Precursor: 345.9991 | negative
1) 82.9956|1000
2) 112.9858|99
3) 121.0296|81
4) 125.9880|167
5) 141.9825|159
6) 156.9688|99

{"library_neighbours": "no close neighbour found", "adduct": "[M-H]-", "formula": "C13H14ClNO4S2", "fragments": "121.0296 C7H5O2-, 82.9956 C4H3S-", "smiles": "COc1cc(S(=O)(=O)NCc2cccs2)c(OC)cc1Cl", "instrument": "Bruker timsTOF Pro 2", "collision_energy": "60 eV", "ccs": "174.3"}
